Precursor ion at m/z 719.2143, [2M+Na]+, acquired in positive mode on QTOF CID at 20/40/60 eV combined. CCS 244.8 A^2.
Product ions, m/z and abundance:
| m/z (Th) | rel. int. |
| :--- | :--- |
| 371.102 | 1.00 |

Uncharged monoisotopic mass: 348.1121. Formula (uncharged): C17H17FN2O5. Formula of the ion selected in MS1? C34H34F2N4NaO10+.
